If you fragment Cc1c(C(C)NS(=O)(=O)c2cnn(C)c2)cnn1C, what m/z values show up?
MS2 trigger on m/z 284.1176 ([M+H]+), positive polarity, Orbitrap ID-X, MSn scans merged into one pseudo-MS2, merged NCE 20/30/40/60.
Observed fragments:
mz:42.0338 int:9 = C2H4N+ / mz:56.0494 int:14 / mz:67.0415 int:6
mz:79.9799 int:8 = H2NO2S+ / mz:83.0602 int:25 = C4H7N2+ / mz:97.0759 int:55 = C5H9N2+
mz:123.0917 int:100 = C7H11N2+ / mz:124.0867 int:7 = C6H10N3+ / mz:145.0066 int:27 = C4H5N2O2S+
mz:162.0332 int:40 = C4H8N3O2S+ / mz:188.0489 int:17 = C6H10N3O2S+ / mz:284.1177 int:21 = C11H18N5O2S+
